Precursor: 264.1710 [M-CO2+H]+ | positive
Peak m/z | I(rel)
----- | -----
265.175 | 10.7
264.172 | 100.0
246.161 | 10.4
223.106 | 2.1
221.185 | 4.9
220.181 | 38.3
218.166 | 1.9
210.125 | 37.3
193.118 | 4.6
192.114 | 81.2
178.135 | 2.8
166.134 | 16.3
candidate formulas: C15H27ClFNS (-0.4 ppm), C15H21N3O4 (+1.1 ppm), C16H17N7 (-3.2 ppm), C12H25N3O4S (-9.8 ppm); 22 CHNOPSFCl formulas within 10 ppm
formula: C15H21N3O4
fragments: 246.161 C14H20N3O+, 220.181 C13H22N3+, 210.125 C10H16N3O2+, 192.114 C10H14N3O+, 166.134 C9H16N3+
neutral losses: H2O (water) to 246.161, CO2 (carbon dioxide) to 220.181
smiles: Cc1nc(C2CCN(C(=O)OCC3CC3)CC2)[nH]c1C(=O)O
instrument: Bruker timsTOF Pro 2
collision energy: 20 eV
ccs: 162.1
